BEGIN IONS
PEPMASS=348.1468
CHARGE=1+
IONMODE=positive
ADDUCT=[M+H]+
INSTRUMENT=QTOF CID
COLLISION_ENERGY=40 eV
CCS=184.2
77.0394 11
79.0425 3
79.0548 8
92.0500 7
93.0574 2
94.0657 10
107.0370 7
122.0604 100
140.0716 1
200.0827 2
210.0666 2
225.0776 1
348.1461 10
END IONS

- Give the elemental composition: C19H17N5O2
- Notes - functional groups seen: methoxy, benzene ring, pyridine, pyrazole, pyrimidine
- Report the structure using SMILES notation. c1cccc(C)c1-n1ncc2c(=O)n(Cc3cccc(OC)n3)cnc21
